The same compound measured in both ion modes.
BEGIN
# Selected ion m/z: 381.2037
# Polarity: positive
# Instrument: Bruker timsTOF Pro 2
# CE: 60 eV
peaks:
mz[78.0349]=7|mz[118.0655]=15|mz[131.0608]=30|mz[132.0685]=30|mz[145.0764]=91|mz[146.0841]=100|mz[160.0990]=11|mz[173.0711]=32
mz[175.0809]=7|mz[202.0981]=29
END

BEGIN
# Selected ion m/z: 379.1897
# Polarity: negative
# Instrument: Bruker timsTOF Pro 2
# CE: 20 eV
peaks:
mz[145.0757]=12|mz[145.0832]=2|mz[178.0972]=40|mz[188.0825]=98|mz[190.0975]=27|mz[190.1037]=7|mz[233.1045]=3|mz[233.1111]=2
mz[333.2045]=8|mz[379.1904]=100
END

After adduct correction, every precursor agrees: 380.1964 from 381.2037 as [M+H]+, 380.1970 from 379.1897 as [M-H]-.
{"formula": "C20H24N6O2", "fragments": "from the [M-H]- precursor, 233.1045 C11H13N4O2-, 190.0975 C10H12N3O-, 188.0825 C10H10N3O-, 178.0972 C9H12N3O-, 145.0757 C9H9N2-", "smiles": "C(C)c1cn2c(C(=O)N3CCC(C4CC4)C3c3n[nH]c(=O)n3C)cccc2n1"}
